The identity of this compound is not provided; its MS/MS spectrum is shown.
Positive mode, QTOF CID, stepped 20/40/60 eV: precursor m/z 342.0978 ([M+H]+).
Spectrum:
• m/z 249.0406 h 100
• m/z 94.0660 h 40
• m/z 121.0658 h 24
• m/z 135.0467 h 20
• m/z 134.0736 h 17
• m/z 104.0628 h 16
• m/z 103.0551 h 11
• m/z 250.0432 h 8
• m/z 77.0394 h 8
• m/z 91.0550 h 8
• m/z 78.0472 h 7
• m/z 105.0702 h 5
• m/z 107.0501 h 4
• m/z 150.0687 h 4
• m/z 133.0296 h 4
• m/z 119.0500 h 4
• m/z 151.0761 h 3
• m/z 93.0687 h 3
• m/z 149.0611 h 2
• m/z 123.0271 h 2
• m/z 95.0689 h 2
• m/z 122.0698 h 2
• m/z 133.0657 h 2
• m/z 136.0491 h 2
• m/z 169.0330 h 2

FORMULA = C16H17F2NO3S
SMILES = COc1cc(C(C)Nc2ccccc2)ccc1S(=O)(=O)C(F)F
